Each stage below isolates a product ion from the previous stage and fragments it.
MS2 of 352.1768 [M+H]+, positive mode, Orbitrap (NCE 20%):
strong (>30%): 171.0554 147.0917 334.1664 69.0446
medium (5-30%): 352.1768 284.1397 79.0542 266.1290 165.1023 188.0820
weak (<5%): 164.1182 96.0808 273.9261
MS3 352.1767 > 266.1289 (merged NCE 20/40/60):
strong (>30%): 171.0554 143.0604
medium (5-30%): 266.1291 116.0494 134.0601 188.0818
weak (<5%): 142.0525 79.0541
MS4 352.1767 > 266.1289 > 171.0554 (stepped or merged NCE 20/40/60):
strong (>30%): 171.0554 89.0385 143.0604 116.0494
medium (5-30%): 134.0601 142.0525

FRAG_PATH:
C19H22N5O2+ -(C3H6N2O)-> C16H16N3O+ -(C6H9N)-> C10H7N2O+
Formula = C19H21N5O2
Name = rac-N-[(1R,2R)-2-hydroxy-4-[(1H-pyrazol-1-yl)methyl]cyclopentyl]-3-(1H-pyrazol-3-yl)benzamide
Smiles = O=C(NC1CC(Cn2cccn2)CC1O)c1cccc(-c2ccn[nH]2)c1
